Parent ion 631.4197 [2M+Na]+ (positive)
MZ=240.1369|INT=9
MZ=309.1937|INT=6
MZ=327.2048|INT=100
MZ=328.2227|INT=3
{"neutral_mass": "304.2151", "formula": "C18H28N2O2", "fragments": "327.2048 C18H28N2NaO2+; 309.1937 C18H26N2NaO+; 240.1369 C14H19NNaO+", "smiles": "CCc1ccccc1CN1CCCC(O)(CC(=O)N(C)C)C1", "name": "2-{1-[(2-ethylphenyl)methyl]-3-hydroxypiperidin-3-yl}-N,N-dimethylacetamide", "instrument": "Bruker timsTOF Pro 2", "collision_energy": "60 eV", "ccs": "248.7"}
